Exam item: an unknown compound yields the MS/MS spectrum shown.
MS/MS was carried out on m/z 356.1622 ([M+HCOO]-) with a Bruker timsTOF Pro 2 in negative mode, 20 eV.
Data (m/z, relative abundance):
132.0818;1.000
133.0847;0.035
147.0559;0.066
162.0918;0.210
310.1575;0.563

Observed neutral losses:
CH2O2 (formic acid from the adduct) to 310.1575
Deduce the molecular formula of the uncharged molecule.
C18H21N3O2
Which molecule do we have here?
3-phenyl-N-[1-(pyridin-3-yl)ethyl]morpholine-4-carboxamide
Can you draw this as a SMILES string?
CC(NC(=O)N1CCOCC1c1ccccc1)c1cccnc1
